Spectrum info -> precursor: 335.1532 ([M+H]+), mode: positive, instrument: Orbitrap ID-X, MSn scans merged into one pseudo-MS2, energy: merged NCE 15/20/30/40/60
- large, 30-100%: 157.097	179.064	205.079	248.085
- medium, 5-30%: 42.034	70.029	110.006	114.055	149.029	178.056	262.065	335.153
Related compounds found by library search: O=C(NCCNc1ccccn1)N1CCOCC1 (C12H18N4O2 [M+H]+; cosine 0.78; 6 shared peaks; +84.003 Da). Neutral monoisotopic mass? 334.1463. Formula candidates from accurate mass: C14H24FN2O4P (+0.5 ppm), C16H22N4O2S (-1.3 ppm), C10H25Cl2FN6O (+2.5 ppm), C16H19F5N2 (-2.7 ppm); 26 CHNOPSFCl formulas within 5 ppm. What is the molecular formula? C16H22N4O2S. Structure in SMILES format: Cc1nn(CCNC(=O)N2CCOCC2)c(C)c1-c1ccsc1.
